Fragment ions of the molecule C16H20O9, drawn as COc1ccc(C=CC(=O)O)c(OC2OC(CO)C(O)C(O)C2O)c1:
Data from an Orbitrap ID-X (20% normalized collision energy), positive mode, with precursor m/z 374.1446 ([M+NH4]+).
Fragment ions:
High [over 30%]: [195.0654]
Mid [5 to 30%]: [153.0546 / 177.0549]
